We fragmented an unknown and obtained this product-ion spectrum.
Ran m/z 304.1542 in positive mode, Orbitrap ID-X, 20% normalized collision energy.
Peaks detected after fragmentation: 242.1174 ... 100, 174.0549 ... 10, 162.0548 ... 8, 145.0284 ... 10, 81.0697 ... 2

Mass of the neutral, [M+H]+ basis: 304.1542 - 1.0073 = 303.1469 Da
Formula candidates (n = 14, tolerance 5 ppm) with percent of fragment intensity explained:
C17H21NO4 -0.4 ppm, 100%
C8H23FN5O4P -0.8 ppm, 98%
C9H23ClFN5O3 -1.4 ppm, 84%
The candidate C17H21NO4 wins on explained fragment intensity; error -0.4 ppm, RDBE 8.
Given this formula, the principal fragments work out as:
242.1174 C15H16NO2+, loss of C2H6O2
174.0549 C10H8NO2+, loss of C7H14O2
162.0548 C9H8NO2+, loss of C8H14O2
145.0284 C9H5O2+, loss of C8H17NO2
Which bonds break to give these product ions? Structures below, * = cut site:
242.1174 *C1(CNC(=O)c2cc3ccccc3o2)CCCC1
174.0549 *CNC(=O)c1cc2ccccc2o1
162.0548 *NC(=O)c1cc2ccccc2o1
145.0284 *C(=O)c1cc2ccccc2o1
Confirmed: O=C(NCC1(OCCO)CCCC1)c1cc2ccccc2o1 (C17H21NO4).
Exact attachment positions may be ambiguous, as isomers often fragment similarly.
